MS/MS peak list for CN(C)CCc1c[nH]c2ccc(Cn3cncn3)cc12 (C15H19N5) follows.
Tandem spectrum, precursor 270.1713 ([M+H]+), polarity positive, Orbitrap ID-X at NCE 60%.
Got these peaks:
58.0648 ... 1.00
143.0728 ... 0.14
156.0806 ... 0.16
157.0885 ... 0.04
158.0963 ... 0.28
